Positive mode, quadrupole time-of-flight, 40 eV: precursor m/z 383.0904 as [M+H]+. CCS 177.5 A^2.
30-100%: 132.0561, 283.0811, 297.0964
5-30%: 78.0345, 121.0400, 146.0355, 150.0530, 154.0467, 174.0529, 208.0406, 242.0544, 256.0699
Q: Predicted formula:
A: C15H13F3N6OS
Q: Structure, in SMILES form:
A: FC(F)(F)C1(c2nc(-c3cccnc3)no2)CCN(Cc2cnns2)C1
